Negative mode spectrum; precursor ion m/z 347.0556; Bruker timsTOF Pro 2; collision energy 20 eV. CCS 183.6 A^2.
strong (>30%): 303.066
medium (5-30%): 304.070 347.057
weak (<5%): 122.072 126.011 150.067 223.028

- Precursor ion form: [M-H]-
- Molecular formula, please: C15H13ClN4O4
- Canonical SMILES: CN(CC(=O)Nc1ccccc1Cl)C(=O)c1cnc(C(=O)O)cn1
